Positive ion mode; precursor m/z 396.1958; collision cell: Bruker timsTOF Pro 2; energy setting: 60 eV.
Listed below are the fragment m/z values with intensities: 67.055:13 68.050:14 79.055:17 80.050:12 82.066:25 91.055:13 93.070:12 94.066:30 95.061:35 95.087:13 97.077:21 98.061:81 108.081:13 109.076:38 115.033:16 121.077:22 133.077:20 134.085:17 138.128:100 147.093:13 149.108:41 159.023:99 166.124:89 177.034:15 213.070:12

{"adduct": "[M+H]+", "precursor_ion": "C19H30N3O4S+", "fragments": "166.124 C10H16NO+; 149.108 C9H13N2+; 138.128 C9H16N+; 109.076 C6H9N2+; 98.061 C5H8NO+", "formula": "C19H29N3O4S", "groups": "carboxylic acid; sulfonamide; pyrrolidine; imidazole", "smiles": "CCc1nc(S(=O)(=O)N2CC(C(=O)O)C(C3CCCC3)C2)cn1CC1CC1"}
